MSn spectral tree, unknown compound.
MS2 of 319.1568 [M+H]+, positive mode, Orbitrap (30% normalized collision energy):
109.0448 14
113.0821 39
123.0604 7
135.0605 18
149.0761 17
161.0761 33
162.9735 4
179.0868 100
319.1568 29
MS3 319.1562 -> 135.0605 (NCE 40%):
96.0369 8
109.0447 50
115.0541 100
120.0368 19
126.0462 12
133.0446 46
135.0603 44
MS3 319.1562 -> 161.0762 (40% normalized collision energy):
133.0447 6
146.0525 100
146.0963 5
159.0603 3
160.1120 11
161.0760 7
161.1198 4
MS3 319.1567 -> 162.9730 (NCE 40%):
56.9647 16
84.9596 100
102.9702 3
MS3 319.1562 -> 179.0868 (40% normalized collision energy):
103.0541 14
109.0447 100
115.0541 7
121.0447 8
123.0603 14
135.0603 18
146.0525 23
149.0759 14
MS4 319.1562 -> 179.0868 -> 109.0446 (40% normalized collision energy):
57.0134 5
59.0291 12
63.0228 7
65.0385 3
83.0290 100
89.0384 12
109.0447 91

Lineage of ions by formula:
C16H20FN4O2+ -(C7H12N4O2)-> C9H8F+
C16H20FN4O2+ -(C5H10N4O2)-> C11H10F+
C16H20FN4O2+ -(C5H8N4O)-> C11H12FO+ -(C4H6O)-> C7H6F+
1. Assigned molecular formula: C16H19FN4O2
2. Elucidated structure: CCn1cnnc1NC(=O)C1(c2cccc(F)c2)CCOCC1
